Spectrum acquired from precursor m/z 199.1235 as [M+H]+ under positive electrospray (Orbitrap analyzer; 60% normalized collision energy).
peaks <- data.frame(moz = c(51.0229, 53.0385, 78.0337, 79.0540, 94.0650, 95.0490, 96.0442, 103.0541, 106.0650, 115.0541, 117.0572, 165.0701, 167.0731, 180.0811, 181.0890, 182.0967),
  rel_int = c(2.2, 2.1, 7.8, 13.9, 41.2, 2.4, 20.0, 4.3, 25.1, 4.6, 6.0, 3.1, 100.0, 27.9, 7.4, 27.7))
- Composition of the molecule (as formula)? C13H14N2
- Substructure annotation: primary amine; benzene ring; pyridine
- What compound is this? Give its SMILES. NC(Cc1ccccn1)c1ccccc1
- What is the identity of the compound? Lanicemine
